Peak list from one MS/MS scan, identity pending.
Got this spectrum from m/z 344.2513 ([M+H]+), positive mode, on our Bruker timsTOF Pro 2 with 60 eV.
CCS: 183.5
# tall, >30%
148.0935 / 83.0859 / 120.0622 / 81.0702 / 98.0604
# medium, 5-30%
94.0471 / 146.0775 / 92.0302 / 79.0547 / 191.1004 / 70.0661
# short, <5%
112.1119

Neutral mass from [M+H]+: 344.2513 - 1.0073 = 343.2440 Da.
At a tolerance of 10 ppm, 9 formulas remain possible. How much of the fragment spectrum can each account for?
C13H29N9O2 -1.2 ppm, 90%
C18H31F2N3O +1.5 ppm, 100%
C11H28F3N9 +6.0 ppm, 71%
C17H33N3O4 -9.0 ppm, 43%
No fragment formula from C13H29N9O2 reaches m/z 92.0302, yet C18H31F2N3O explains it as C3H4F2N+.
Taking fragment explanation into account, C18H31F2N3O ranks highest (+1.5 ppm; RDBE 4).
Interpreting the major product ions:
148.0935 C7H12F2N+, loss of C11H20N2O
146.0775 C7H10F2N+, loss of C11H22N2O
120.0622 C5H8F2N+, loss of C13H24N2O
98.0604 C5H8NO+, loss of C13H24F2N2
94.0471 C3H6F2N+, loss of C15H26N2O
92.0302 C3H4F2N+, loss of C15H28N2O
83.0859 C6H11+, loss of C12H21F2N3O
81.0702 C6H9+, loss of C12H23F2N3O
79.0547 C6H7+, loss of C12H25F2N3O
Candidate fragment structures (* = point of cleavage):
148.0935 *C1CCN(CC(F)F)CC1
146.0775 *C1CCN(CC(F)F)CC1
98.0604 *C(=O)N(*)CC1CC1
83.0859 *C1CCCCC1
Answer: C18H31F2N3O, C1CCCCC1N(CC1CC1)C(=O)NC1CCN(CC(F)F)CC1
Some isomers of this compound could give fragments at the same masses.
